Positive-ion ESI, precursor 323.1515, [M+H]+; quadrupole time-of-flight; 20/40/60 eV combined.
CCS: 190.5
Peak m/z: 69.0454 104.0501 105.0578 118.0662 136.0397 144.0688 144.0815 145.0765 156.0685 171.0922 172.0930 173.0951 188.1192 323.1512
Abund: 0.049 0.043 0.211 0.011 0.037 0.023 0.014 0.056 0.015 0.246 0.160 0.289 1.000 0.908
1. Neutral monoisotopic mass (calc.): 322.1430
2. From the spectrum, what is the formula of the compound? C18H18N4O2
3. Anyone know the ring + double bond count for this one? 12
4. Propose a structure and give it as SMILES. Cc1ccc(C(=O)NC(C)c2ccc(-n3ccnc3)cc2)c(=O)[nH]1
5. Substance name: N-{1-[4-(1H-imidazol-1-yl)phenyl]ethyl}-6-methyl-2-oxo-1,2-dihydropyridine-3-carboxamide
